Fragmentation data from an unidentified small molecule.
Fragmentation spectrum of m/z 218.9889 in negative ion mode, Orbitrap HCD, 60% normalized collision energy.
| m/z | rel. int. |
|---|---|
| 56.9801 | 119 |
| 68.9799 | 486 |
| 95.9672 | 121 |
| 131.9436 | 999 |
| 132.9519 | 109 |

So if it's [M-H]-, the molecule itself is 218.9889 + 1.0073 = 219.9962 Da.
Taking C8H9ClO3S from the 12 candidates at 5 ppm (+0.4 ppm error, RDBE 4).
Consistent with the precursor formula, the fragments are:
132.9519 C4H2ClOS-, loss of C4H6O2
131.9436 C4HClOS-, loss of C4H7O2
95.9672 C4OS-, loss of C4H8ClO2
Substructure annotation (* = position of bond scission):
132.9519 *Oc1cc(*)sc1Cl
131.9436 *Oc1cc(*)sc1Cl
Compound: 5-Chloro-4-isopropoxythiophene-2-carboxylic acid. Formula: C8H9ClO3S. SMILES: CC(C)Oc1cc(C(=O)O)sc1Cl.
